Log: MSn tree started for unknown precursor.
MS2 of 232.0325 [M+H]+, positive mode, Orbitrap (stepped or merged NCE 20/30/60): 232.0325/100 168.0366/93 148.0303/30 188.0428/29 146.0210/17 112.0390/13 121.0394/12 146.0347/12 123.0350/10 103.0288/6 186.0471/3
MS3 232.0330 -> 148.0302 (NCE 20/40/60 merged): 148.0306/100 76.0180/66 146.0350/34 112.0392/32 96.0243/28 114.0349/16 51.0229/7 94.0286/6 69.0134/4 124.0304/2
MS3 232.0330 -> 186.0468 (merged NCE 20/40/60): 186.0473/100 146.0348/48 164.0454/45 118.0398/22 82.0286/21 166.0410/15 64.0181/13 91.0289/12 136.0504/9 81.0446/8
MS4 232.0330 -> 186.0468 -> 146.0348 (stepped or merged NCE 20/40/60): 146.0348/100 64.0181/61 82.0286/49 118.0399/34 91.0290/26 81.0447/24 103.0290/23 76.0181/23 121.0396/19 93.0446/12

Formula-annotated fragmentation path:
C8H5F3N3O2+ -(CH2F2O2)-> C7H3FN3+
Formula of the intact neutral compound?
C8H4F3N3O2
SMILES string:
O=C(O)c1nnc2c(C(F)(F)F)cccn12
Proper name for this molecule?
8-(trifluoromethyl)-[1,2,4]triazolo[4,3-a]pyridine-3-carboxylic acid
